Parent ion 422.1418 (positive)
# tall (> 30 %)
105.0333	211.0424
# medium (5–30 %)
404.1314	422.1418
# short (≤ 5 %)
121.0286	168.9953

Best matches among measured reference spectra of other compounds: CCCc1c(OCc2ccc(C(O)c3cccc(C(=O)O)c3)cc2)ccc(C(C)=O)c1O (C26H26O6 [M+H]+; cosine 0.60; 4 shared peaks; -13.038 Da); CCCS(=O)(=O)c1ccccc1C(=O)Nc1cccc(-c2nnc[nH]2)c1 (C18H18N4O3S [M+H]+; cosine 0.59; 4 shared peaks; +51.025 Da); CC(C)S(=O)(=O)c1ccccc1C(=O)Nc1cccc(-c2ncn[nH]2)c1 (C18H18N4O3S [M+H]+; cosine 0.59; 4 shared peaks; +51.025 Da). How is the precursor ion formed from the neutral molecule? [M+H]+. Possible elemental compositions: C24H23NO4S (-0.6 ppm), C14H28ClNO11 (-1.3 ppm), C17H17F6N5O (+1.9 ppm), C24H21ClFN3O (-2.8 ppm); 88 CHNOPSFCl formulas within 5 ppm. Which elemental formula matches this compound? C24H23NO4S. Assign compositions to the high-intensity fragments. 404.1314 C24H22NO3S+, 211.0424 C10H11O3S+, 105.0333 C7H5O+. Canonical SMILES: Cc1ccc(NC(=O)c2ccc(S(=O)(=O)C(C)C)cc2)c(C(=O)c2ccccc2)c1. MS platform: Orbitrap ID-X. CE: NCE 20.
